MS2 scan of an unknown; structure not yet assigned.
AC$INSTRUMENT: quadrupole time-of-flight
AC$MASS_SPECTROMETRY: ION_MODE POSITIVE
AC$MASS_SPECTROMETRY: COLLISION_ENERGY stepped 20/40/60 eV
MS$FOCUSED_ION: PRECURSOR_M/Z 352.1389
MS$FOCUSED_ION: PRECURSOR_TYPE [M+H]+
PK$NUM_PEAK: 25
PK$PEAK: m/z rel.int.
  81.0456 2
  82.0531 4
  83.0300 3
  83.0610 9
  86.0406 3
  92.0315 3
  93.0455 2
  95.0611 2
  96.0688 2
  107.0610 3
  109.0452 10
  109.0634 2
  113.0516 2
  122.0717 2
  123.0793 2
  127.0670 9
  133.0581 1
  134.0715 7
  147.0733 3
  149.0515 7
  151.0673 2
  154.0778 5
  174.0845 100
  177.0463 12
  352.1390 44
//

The [M+H]+ assignment implies a neutral mass of 352.1389 - 1.0073 = 351.1316 Da.
Accurate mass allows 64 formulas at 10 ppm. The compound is C16H16F3N5O (+2.6 ppm, 10 rings plus double bonds).
Major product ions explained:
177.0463 C9H6FN2O+, loss of C7H11F2N3
154.0778 C7H9FN3+, loss of C9H8F2N2O
149.0515 C8H6FN2+, loss of C8H11F2N3O
134.0715 C7H8N3+, loss of C9H9F3N2O
109.0452 C7H6F+, loss of C9H11F2N5O; fluorobenzyl
83.0610 C4H7N2+, loss of C12H10F3N3O
82.0531 C4H6N2+, loss of C12H11F3N3O
Substructure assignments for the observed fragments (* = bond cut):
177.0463 *c1nc(-c2ccc(C)c(F)c2)no1
109.0452 *c1ccc(C)c(F)c1
83.0610 *Cn1cc(*)cn1
82.0531 *Cn1cc(*)cn1
The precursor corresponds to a C16H16F3N5O species with structure Cc1ccc(-c2noc(C(C)Nc3cnn(CC(F)F)c3)n2)cc1F.
